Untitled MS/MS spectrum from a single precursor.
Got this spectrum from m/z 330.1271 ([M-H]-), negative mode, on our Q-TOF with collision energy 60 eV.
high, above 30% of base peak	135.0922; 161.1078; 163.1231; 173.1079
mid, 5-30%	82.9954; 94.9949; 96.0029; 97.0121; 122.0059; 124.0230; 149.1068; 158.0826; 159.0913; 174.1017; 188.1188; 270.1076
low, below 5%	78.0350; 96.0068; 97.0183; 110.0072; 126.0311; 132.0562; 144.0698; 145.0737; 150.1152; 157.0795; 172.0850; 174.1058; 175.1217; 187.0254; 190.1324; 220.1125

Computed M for [M-H]-: 330.1271 + 1.0073 = 331.1344
formula_candidates=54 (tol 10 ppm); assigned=C17H21N3O2S; error=-3.2 ppm; rdbe=9
Fragment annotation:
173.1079 C11H13N2-, loss of C6H7NO2S
163.1231 C10H15N2-, loss of C7H5NO2S
161.1078 C10H13N2-, loss of C7H7NO2S
159.0913 C10H11N2-, loss of C7H9NO2S
135.0922 C8H11N2-, loss of C9H9NO2S
96.0029 C5H4S-, loss of C12H16N3O2
82.9954 C4H3S-, loss of C13H17N3O2
Note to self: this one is c1(C(=O)O)cc(CN2CCc3nc(C(C)(C)C)ncc3C2)cs1, C17H21N3O2S.
